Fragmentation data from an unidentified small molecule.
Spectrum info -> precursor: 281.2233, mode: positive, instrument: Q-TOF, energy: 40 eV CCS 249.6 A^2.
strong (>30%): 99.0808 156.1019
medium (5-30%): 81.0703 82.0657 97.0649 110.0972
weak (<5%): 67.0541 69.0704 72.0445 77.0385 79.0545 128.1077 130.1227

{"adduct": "[M+H]+", "neutral_mass": "280.2151", "formula": "C16H28N2O2", "groups": "urea", "smiles": "CN(CC1CCOCC1)C(=O)NCC(C1CC1)C1CC1"}
